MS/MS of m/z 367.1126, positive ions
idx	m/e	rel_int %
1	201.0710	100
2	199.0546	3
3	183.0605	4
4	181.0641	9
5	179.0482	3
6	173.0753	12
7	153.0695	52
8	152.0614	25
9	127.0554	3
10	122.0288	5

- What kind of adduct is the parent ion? [M+H]+
- Composition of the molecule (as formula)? C17H19FN2O4S
- IHD? 9
- SMILES: O=S(C)(=O)N(C)CC(=O)NCc1ccc(Oc2ccc(F)cc2)cc1
- MS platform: Bruker timsTOF Pro 2
- Which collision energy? stepped 20/40/60 eV
- Collision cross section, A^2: 183.4
